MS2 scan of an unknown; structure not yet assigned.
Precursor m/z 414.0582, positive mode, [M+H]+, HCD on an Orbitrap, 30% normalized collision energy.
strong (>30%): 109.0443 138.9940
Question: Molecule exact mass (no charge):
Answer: 413.0513
Question: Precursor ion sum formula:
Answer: C19H14ClFN5OS+
Question: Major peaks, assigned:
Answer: 138.9940 C7H4ClO+, 109.0443 C7H6F+
Question: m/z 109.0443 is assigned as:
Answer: C7H6F+
Question: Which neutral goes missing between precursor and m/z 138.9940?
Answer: C12H10FN5S
Question: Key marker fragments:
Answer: 109.0443 = fluorobenzyl
Question: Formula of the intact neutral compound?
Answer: C19H13ClFN5OS
Question: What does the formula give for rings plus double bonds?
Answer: 15
Question: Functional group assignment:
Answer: ketone; thioether; benzene ring; pyrimidine; aryl fluoride; aryl chloride
Question: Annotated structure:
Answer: O=C(CSc1ncnc2c1nnn2Cc1ccc(F)cc1)c1ccc(Cl)cc1
